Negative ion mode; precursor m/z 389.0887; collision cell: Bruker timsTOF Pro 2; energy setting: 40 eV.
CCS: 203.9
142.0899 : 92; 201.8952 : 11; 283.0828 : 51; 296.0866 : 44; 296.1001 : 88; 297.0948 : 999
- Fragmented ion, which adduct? [M-H]-
- Formula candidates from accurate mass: C18H16F2N4O2S (-0.6 ppm), C10H20FN4O9P (+2.0 ppm), C13H23ClO11 (+7.9 ppm); 183 CHNOPSFCl formulas within 10 ppm
- Predicted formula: C18H16F2N4O2S
- Which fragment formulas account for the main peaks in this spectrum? 297.0948 C16H11F2N4-, 296.1001 C17H12F2N3-
- Connectivity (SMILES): n1cnc2ccc(F)cc2c1NCc1ccc(N2CCCS2(=O)=O)c(F)c1
